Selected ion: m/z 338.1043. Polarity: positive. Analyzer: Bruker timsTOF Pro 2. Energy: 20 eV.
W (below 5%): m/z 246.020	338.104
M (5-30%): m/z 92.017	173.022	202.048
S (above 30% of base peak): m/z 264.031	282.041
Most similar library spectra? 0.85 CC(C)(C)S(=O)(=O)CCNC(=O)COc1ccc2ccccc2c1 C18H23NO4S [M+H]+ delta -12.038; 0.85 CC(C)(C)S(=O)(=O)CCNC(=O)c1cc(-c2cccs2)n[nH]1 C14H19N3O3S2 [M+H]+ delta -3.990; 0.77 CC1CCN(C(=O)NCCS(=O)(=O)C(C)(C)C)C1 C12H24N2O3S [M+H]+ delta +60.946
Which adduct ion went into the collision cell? [M+H]+
Formulas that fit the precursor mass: C14H16ClF4N3 (+0.4 ppm), C12H13ClFN9 (+1.1 ppm), C18H16N3O2P (-2.9 ppm), C14H18F3NO3S (+3.2 ppm); 75 CHNOPSFCl formulas within 10 ppm
Molecular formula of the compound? C14H18F3NO3S
Main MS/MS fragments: 282.041 C10H11F3NO3S+; 264.031 C10H9F3NO2S+; 173.022 C8H4F3O+
Precursor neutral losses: C4H8 (butene) to 282.041
Please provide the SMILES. CC(C)(C)S(=O)(=O)CCNC(=O)c1cccc(C(F)(F)F)c1
